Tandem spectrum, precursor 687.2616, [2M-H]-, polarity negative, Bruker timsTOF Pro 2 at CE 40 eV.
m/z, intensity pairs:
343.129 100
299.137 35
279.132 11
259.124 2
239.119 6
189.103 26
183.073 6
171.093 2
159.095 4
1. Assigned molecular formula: C16H19F3N2O3
2. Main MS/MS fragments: 299.137 C15H18F3N2O-, 239.119 C15H15N2O-, 189.103 C11H13N2O-
3. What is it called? 2-[5-(trifluoromethyl)-9-oxa-2-azaspiro[5.5]undecan-2-yl]pyridine-3-carboxylic acid
4. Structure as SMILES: c1ccnc(N2CCC(C(F)(F)F)C3(CCOCC3)C2)c1C(=O)O
